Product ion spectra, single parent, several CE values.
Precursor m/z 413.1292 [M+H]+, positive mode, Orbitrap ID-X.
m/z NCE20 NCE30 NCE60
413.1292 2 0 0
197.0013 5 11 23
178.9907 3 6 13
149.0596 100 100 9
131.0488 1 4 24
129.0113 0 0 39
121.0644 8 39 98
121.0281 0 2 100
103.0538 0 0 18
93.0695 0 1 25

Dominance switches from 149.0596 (C9H9O2+) to 121.0281 (C7H5O2+) across the collision energy range.
Question: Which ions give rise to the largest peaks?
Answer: 178.9907 C7H3N2O2S+; 149.0596 C9H9O2+; 131.0488 C9H7O+; 121.0644 C8H9O+; 121.0281 C7H5O2+; 103.0538 C8H7+; 93.0695 C7H9+
Question: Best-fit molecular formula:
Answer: C20H20N4O4S
Question: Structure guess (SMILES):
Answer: CCOc1ccccc1C(=O)N1CCN(C(=O)c2cnc3sccn3c2=O)CC1
